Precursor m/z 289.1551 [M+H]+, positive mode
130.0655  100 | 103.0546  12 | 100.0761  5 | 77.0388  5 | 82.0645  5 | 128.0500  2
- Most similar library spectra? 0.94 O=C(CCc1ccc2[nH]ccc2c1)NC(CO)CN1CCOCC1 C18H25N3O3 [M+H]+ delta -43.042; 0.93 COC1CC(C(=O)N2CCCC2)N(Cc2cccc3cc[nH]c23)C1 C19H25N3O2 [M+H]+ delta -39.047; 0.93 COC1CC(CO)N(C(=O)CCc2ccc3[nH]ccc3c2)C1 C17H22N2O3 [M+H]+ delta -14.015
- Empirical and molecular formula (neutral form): C16H20N2O3
- Elemental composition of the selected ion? C16H21N2O3+
- Name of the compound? 1-[(2S,4S)-4-hydroxy-2-(hydroxymethyl)pyrrolidin-1-yl]-3-(1H-indol-5-yl)propan-1-one
- Predicted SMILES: O=C(CCc1ccc2[nH]ccc2c1)N1CC(O)CC1CO
- MS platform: Bruker timsTOF Pro 2
- Energy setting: 60 eV
- CCS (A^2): 160.8
